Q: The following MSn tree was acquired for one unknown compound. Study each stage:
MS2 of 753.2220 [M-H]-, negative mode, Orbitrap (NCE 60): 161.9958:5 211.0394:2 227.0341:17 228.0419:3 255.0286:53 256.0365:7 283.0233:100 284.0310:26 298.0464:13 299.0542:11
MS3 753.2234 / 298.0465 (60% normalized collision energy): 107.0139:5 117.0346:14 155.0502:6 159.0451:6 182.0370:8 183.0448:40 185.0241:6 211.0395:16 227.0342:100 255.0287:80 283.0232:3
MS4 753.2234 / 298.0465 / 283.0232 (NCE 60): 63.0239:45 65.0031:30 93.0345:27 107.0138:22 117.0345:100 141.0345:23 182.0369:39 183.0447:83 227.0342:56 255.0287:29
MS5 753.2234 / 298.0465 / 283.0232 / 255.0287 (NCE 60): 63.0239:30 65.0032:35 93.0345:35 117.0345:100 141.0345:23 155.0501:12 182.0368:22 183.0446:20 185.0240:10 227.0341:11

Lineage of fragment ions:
C34H41O19-, minus C18H31O13 gives C16H10O6-, minus CH3 gives C15H7O6-, minus CO gives C14H7O5-
- What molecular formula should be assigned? C34H42O19
- Origin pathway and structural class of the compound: Shikimates and Phenylpropanoids > Flavonoids
- Chemical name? Catharticin
- In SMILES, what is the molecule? COc1cc(O)c2c(=O)c(OC3OC(COC4OC(C)C(O)C(OC5OC(C)C(O)C(O)C5O)C4O)C(O)C(O)C3O)c(-c3ccc(O)cc3)oc2c1
